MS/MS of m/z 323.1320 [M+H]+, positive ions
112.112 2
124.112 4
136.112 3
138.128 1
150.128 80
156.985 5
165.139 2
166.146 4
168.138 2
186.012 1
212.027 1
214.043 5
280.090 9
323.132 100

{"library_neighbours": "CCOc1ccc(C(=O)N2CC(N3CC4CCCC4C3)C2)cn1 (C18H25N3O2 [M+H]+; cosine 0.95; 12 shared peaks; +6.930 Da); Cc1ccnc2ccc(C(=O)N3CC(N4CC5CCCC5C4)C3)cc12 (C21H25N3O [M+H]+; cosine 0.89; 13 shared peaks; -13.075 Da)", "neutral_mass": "322.1248", "candidate_formulas": "C16H20FN2O2P (+0.3 ppm), C17H20ClFN2O (-0.3 ppm), C7H18ClF3N8O (+0.9 ppm), C9H22Cl2F2N6 (-1.2 ppm), C12H20ClF5N2 (+3.7 ppm); 21 CHNOPSFCl formulas within 5 ppm", "formula": "C17H20ClFN2O", "smiles": "C1CC2CN(C3CN(C(=O)c4ccc(F)cc4Cl)C3)CC2C1", "instrument": "Orbitrap ID-X", "collision_energy": "20% (normalized)"}
